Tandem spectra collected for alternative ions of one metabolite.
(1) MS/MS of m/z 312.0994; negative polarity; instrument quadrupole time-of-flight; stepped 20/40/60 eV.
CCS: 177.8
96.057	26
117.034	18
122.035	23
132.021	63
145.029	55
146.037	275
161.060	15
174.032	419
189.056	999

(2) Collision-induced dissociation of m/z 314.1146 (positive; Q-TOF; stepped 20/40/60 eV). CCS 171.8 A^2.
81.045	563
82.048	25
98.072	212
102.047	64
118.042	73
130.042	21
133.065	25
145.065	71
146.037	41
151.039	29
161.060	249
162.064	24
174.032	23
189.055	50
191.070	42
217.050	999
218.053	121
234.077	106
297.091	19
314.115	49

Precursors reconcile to 313.1067 from 312.0994 as [M-H]-; 313.1073 from 314.1146 as [M+H]+.
FORMULA: C16H15N3O4
FRAGMENTS: from the [M-H]- precursor, 189.056 C11H9O3-; 145.029 C9H5O2-
SMILES: COc1ccc2c(CC(=O)NCc3cc[nH]n3)cc(=O)oc2c1
